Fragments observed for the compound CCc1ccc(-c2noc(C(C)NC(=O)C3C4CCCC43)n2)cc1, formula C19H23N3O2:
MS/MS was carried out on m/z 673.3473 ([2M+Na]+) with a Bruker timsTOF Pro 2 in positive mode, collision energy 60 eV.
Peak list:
strong (>30%): 240.112 348.169
medium (5-30%): 130.063 169.075 202.084 212.145
